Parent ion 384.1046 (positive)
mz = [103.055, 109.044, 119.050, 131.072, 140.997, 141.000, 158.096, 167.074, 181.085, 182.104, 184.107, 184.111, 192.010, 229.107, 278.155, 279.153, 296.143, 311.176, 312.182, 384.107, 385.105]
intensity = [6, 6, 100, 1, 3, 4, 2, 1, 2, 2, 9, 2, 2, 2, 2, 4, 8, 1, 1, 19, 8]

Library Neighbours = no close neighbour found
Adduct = [M+Na]+
Neutral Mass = 361.1148
Formula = C19H20FNO3S
Diagnostic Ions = 109.044 = fluorobenzyl
Rdbe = 10
Groups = amide, sulfone, benzene ring, aryl fluoride
Name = N-(1,1-dioxo-1lambda6-thiolan-3-yl)-N-[(2-fluorophenyl)methyl]-4-methylbenzamide
Smiles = Cc1ccc(C(=O)N(Cc2ccccc2F)C2CCS(=O)(=O)C2)cc1
Instrument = Bruker timsTOF Pro 2
Collision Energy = 40 eV
Ccs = 193.3
